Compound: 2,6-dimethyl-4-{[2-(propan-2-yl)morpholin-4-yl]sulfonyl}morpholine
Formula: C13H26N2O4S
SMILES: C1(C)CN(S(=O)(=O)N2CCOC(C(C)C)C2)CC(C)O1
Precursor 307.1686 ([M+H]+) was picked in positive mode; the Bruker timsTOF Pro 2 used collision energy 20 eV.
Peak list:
strong (>30%): 112.0760 239.1070 307.1697
medium (5-30%): 76.0760 98.0968 114.0917 115.0992 128.1075 129.1149 136.0067 192.0696 251.1070
weak (<5%): 112.1124 116.1072 178.0539 221.0963
